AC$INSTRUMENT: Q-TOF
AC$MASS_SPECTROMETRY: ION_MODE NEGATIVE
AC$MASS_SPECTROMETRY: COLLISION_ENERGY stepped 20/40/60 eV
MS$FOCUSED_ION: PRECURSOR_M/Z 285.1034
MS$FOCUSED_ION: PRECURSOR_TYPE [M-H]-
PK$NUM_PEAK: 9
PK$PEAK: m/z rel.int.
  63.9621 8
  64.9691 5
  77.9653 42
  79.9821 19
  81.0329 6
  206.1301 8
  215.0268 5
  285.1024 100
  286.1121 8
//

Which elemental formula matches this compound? C11H18N4O3S. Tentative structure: CC(C)C1CCN1C(=O)Cn1cc(S(N)(=O)=O)cn1.
